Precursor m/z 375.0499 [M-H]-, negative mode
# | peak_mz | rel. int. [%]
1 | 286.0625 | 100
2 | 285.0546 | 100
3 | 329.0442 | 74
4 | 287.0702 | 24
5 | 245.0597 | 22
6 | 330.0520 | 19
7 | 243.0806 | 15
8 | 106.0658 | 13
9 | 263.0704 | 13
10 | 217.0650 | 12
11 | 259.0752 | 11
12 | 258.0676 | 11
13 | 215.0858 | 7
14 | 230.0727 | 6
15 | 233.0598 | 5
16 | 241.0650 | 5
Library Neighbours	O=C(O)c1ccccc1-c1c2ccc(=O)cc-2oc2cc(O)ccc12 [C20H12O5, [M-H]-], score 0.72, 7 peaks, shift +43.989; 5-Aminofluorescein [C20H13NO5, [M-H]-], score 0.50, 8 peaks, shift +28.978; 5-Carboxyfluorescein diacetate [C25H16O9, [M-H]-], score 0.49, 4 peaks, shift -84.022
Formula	C21H12O7
Class	Organoheterocyclic compounds > Benzopyrans > 1-benzopyrans
Groups	carboxylic acid; lactone; phenol; benzene ring
Smiles	O=C(O)c1ccc2c(c1)C1(OC2=O)c2ccc(O)cc2Oc2cc(O)ccc21
Name	6-Carboxyfluorescein
Instrument	Orbitrap ID-X
Collision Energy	NCE 60
